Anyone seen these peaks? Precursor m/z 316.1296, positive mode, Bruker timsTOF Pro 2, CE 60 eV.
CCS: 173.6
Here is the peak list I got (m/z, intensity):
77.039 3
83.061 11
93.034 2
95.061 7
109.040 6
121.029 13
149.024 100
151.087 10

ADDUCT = [M+H]+
FORMULA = C16H17N3O4
SMILES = Cn1nccc1C1OCCC1NC(=O)c1cccc2c1OCO2
